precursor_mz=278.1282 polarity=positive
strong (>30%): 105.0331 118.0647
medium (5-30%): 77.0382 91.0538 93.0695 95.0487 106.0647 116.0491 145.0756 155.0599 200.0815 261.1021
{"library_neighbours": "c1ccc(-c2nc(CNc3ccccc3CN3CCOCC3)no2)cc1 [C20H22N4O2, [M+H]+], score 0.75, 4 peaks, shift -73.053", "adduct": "[M+H]+", "candidate_formulas": "C7H13F2N9O (-0.7 ppm), C9H16F5N3O (-1.6 ppm), C17H15N3O (-2.1 ppm), C10H12FN9 (+3.4 ppm); 8 CHNOPSFCl formulas within 5 ppm", "formula": "C17H15N3O", "fragments": "261.1021 C17H13N2O+, 200.0815 C11H10N3O+, 155.0599 C10H7N2+, 145.0756 C9H9N2+, 105.0331 C7H5O+, 93.0695 C7H9+, 91.0538 C7H7+, 77.0382 C6H5+", "diagnostic_ions": "105.0331 = benzoyl, 77.0382 = phenyl", "rdbe": "12", "smiles": "Cc1ccc(-n2cnc(N)c2C(=O)c2ccccc2)cc1", "instrument": "Orbitrap ID-X", "collision_energy": "NCE 60%"}
